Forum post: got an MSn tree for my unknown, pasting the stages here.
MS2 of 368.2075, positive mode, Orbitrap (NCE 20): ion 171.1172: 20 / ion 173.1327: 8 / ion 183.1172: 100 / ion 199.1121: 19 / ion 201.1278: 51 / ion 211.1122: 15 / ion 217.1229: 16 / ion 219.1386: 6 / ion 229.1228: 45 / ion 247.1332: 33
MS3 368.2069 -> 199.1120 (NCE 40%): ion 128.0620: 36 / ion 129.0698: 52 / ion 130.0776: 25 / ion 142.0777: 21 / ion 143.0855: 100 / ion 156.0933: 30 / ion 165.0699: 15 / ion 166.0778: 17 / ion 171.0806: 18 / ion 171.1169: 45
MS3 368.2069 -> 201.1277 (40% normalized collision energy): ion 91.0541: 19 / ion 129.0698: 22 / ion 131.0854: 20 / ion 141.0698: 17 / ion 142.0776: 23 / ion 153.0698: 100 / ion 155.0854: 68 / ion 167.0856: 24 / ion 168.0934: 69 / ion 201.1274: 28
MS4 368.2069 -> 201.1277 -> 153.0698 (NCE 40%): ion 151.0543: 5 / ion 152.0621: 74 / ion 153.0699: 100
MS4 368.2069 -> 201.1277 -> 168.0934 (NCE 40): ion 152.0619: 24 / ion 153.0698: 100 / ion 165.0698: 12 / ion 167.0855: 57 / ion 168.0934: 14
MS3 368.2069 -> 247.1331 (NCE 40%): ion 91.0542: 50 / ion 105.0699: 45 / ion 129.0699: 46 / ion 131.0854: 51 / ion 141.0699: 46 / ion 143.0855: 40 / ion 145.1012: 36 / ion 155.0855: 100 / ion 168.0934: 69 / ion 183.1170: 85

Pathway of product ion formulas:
C19H30NO6+ -(C5H15NO5)-> C14H15O+
C19H30NO6+ -(C5H13NO5)-> C14H17O+ -(C2H8O)-> C12H9+
C19H30NO6+ -(C5H13NO5)-> C14H17O+ -(CH5O)-> C13H12+
C19H30NO6+ -(C4H11NO3)-> C15H19O3+
1. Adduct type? [M+NH4]+
2. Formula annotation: C19H26O6
3. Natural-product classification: Terpenoids > Sesquiterpenoids > Germacrane sesquiterpenoids
4. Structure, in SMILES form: C=C(C)C(=O)OC1CC(CO)CCCC(CO)=CC2OC(=O)C(=C)C21
